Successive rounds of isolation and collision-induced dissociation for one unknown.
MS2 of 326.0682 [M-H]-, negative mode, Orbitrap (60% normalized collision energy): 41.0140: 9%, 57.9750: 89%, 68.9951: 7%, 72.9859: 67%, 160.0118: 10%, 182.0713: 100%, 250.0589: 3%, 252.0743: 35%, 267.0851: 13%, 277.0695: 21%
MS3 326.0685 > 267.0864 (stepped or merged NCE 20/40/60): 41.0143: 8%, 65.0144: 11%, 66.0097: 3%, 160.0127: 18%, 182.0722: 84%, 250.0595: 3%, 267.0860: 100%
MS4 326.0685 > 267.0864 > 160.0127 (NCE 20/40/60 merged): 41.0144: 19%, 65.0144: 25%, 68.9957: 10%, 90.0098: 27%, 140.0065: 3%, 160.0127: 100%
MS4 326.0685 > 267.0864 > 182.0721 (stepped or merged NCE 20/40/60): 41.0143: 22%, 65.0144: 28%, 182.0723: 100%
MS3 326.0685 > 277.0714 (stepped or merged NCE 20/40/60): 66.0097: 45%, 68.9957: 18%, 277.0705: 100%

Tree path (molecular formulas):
C13H11F3N5S- -(CHNS)-> C12H10F3N4- -(C7H9N)-> C5HF3N3-
C13H11F3N5S- -(CHNS)-> C12H10F3N4- -(CH2F3N)-> C11H8N3-
C13H11F3N5S- -(H3NS)-> C13H8F3N4-
{"formula": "C13H12F3N5S", "smiles": "Cc1cccc(-c2cc(C(F)(F)F)nc(NNC(N)=S)n2)c1"}
